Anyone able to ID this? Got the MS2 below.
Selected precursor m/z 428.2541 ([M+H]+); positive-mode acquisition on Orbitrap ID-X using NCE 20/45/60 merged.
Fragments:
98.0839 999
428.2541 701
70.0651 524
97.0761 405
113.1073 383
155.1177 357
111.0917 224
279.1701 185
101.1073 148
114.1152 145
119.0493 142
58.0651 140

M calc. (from [M+H]+): 428.2541 - 1.0073 = 427.2468 Da
The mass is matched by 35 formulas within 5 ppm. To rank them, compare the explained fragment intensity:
C24H33N3O4 -0.7 ppm, 100%
C19H34ClN7O2 +1.3 ppm, 100%
C18H34N7O3P +1.8 ppm, 100%
C17H33N9O2S -2.3 ppm, 100%
Fragment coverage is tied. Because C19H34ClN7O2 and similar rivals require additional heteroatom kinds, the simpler C24H33N3O4 is chosen (-0.7 ppm; RDBE 10).
Given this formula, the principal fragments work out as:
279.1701 C15H23N2O3+, loss of C9H11NO
155.1177 C8H15N2O+, loss of C16H19NO3
113.1073 C6H13N2+, loss of C18H21NO4
111.0917 C6H11N2+, loss of C18H23NO4
98.0839 C5H10N2+, loss of C19H24NO4
97.0761 C5H9N2+, loss of C19H25NO4
70.0651 C4H8N+, loss of C20H26N2O4
Substructures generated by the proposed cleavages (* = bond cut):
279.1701 *CN1CCN(CC(O)COc2ccccc2OC)CC1
155.1177 *CC(O)CN1CCN(C*)CC1
113.1073 *CN1CCN(C*)CC1
111.0917 *CN1CCN(C*)CC1
Predicted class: Benzenoids > Phenol ethers > Anisoles
Solution: ranolazine (C24H33N3O4), SMILES COc1ccccc1OCC(O)CN1CCN(CC(=O)Nc2c(C)cccc2C)CC1.
